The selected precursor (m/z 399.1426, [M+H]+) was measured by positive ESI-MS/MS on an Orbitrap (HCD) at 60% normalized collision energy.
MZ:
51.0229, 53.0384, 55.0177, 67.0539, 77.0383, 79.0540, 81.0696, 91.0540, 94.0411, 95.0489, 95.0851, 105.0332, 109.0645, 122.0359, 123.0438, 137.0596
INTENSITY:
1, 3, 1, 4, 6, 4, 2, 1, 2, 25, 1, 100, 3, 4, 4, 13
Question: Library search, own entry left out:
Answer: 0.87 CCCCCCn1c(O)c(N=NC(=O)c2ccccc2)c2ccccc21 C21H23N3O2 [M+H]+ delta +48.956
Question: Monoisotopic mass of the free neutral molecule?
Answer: 398.1366
Question: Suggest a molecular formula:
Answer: C22H22O7
Question: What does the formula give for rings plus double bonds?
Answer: 12
Question: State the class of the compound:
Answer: Benzenoids > Benzene and substituted derivatives > Benzoic acids and derivatives
Question: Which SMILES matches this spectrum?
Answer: COC1C=C(COC(=O)c2ccccc2)C(O)C(OC(=O)c2ccccc2)C1O
Question: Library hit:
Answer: (5-benzoyloxy-4,6-dihydroxy-3-methoxycyclohexen-1-yl)methyl benzoate
